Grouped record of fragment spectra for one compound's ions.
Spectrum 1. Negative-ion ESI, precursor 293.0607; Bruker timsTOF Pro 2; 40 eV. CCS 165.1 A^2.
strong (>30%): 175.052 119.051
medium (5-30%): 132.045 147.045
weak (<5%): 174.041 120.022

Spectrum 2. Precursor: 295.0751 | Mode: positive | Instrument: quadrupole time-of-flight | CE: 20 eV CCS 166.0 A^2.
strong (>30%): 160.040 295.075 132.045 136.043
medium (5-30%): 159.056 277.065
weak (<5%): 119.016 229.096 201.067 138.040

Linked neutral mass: 294.0680 from 293.0607 as [M-H]-, 294.0678 from 295.0751 as [M+H]+
FORMULA: C13H14N2O4S
FRAGMENTS: from the [M-H]- precursor, 175.052 C9H7N2O2-, 132.045 C8H6NO-
SMILES: S1(=O)(=O)CCC(NC(=O)Cc2noc3ccccc23)C1
